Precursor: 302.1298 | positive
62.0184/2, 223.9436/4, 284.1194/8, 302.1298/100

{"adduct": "[M+H]+", "neutral_mass": "301.1227", "formula": "C16H16FN3O2", "fragments": "284.1194 C16H15FN3O+", "name": "1-[6-(4-fluorophenyl)pyridazin-3-yl]piperidine-3-carboxylic acid", "smiles": "O=C(O)C1CCCN(c2ccc(-c3ccc(F)cc3)nn2)C1", "instrument": "Orbitrap ID-X", "collision_energy": "NCE 20"}
